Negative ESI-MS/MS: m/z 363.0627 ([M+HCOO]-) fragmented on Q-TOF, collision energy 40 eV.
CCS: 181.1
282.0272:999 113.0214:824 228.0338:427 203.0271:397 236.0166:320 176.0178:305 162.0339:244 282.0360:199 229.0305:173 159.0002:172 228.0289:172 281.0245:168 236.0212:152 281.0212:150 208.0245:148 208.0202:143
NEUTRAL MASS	318.0638
CANDIDATE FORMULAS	C11H10N8O2S (-0.8 ppm), C12H16Cl2N4O2 (-1.7 ppm), C16H12F2N2OS (+2.1 ppm), C11H20Cl2O6 (+2.5 ppm), C12H11N6O3P (+4.6 ppm); 81 CHNOPSFCl formulas within 10 ppm
FORMULA	C16H12F2N2OS
FRAGMENTS	282.0272 C15H7FN2OS-, 176.0178 C9H6NOS-, 113.0214 C6H3F2-
SMILES	CC(NC(=O)c1ccc2ncsc2c1)c1cccc(F)c1F
